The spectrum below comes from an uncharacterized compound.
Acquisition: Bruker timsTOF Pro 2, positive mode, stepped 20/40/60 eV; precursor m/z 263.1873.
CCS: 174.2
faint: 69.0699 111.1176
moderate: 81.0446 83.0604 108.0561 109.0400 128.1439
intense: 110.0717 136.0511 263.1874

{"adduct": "[M+H]+", "neutral_mass": "262.1794", "precursor_ion": "C14H23N4O+", "fragments": "136.0511 C6H6N3O+; 128.1439 C8H18N+; 110.0717 C5H8N3+; 108.0561 C5H6N3+; 83.0604 C4H7N2+; 81.0446 C4H5N2+", "formula": "C14H22N4O", "rdbe": "6", "groups": "urea; pyrimidine", "name": "1-(cycloheptylmethyl)-3-(2-methylpyrimidin-5-yl)urea", "smiles": "c1(C)ncc(NC(=O)NCC2CCCCCC2)cn1"}
